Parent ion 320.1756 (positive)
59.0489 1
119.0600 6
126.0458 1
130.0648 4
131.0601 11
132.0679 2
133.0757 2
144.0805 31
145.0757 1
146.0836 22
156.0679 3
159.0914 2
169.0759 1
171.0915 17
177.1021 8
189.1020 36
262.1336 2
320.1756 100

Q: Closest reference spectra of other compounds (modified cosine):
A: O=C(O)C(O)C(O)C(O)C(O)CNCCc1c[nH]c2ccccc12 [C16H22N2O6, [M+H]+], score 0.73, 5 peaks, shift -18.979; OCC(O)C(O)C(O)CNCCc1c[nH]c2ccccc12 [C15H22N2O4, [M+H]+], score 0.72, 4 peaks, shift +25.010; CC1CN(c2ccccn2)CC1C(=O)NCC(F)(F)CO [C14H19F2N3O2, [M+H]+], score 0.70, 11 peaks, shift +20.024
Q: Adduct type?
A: [M+H]+
Q: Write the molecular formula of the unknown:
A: C20H21N3O
Q: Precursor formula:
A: C20H22N3O+
Q: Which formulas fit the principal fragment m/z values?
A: 189.1020 C11H13N2O+; 177.1021 C10H13N2O+; 171.0915 C11H11N2+; 146.0836 C9H10N2+; 144.0805 C10H10N+; 131.0601 C8H7N2+; 130.0648 C9H8N+; 119.0600 C7H7N2+
Q: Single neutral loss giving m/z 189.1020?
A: C9H9N
Q: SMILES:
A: Cc1[nH]c2ccccc2c1Cc1nc2ccccc2n1CC(C)O
Q: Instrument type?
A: Orbitrap ID-X
Q: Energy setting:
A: stepped or merged NCE 20/45/60
